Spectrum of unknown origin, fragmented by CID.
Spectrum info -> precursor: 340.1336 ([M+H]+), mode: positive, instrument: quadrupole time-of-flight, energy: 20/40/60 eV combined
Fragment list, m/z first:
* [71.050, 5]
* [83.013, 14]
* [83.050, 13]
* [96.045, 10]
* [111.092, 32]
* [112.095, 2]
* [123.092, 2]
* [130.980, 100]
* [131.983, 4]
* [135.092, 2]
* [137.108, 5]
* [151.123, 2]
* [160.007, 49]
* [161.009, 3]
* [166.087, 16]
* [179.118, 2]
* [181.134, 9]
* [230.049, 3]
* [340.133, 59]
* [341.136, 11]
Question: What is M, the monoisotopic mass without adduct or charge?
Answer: 339.1253
Question: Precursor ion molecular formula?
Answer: C15H22N3O4S+
Question: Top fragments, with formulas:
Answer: 181.134 C10H17N2O+; 160.007 C5H6NO3S+; 137.108 C8H13N2+; 130.980 C4H3O3S+; 111.092 C6H11N2+; 96.045 C5H6NO+; 83.050 C5H7O+; 71.050 C4H7O+
Question: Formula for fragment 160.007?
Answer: C5H6NO3S+
Question: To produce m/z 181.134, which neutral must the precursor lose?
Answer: C5H5NO3S
Question: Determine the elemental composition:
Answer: C15H21N3O4S
Question: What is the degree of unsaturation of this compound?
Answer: 7
Question: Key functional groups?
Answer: sulfonamide; furan; pyrazole
Question: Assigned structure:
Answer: Cc1nn(C)c(C)c1C1OCCC1CNS(=O)(=O)c1ccco1
